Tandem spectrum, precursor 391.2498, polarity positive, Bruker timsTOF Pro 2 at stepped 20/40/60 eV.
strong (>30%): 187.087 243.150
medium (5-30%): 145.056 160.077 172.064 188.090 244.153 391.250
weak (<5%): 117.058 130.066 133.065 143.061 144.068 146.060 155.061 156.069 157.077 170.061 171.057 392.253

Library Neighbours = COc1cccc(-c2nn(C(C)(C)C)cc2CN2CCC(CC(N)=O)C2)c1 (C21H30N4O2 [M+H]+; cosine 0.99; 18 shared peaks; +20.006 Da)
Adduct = [M+H]+
Formula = C24H30N4O
Smiles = COc1cccc(-c2nn(C(C)(C)C)cc2CN2CCCC2c2ccncc2)c1
